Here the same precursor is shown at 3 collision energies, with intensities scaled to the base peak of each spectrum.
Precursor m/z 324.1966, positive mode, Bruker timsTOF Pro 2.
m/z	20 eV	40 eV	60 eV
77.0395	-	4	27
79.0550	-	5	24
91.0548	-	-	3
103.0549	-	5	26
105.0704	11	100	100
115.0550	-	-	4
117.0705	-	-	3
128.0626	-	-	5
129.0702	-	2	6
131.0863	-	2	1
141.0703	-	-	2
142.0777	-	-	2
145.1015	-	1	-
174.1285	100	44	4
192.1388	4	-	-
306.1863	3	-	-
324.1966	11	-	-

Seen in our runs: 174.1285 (C12H16N+) tops the low-energy scan, 105.0704 (C8H9+) tops the high-energy scan.
Q: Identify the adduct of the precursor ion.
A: [M+H]+
Q: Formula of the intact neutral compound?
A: C21H25NO2
Q: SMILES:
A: CC(C(=O)N1CCC(c2ccccc2CO)CC1)c1ccccc1
